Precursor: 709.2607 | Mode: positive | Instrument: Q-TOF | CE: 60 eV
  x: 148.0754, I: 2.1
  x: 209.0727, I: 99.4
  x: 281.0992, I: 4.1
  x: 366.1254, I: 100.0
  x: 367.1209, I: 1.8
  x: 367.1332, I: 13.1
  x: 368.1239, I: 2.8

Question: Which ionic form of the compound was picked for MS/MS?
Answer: [2M+Na]+
Question: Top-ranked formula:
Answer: C18H21N3O2S
Question: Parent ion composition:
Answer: C36H42N6NaO4S2+
Question: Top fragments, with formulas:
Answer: 209.0727 C8H14N2NaOS+
Question: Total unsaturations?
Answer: 10
Question: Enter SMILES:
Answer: Cc1ccc2cc(C(=O)N3CSCC3C(=O)N3CCCC3)[nH]c2c1
